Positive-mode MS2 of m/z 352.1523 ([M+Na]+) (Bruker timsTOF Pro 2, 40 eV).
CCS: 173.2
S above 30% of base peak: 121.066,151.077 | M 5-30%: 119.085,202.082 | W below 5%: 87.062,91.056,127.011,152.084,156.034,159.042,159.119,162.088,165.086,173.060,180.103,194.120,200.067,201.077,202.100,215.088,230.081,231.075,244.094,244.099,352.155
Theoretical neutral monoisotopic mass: 329.1627
Identify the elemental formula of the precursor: C19H23NNaO4+
Fragment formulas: 152.084 C9H12O2+, 151.077 C9H11O2+, 121.066 C8H9O+
Fragment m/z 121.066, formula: C8H9O+
Which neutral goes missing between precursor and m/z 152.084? C10H11NNaO2
Peaks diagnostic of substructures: 121.066 = methoxybenzyl
Deduce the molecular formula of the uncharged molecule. C19H23NO4
Total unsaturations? 9
Moieties: amide, methoxy, benzene ring
SMILES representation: COc1ccc(CN(C)C(=O)COc2ccc(C)cc2)c(OC)c1
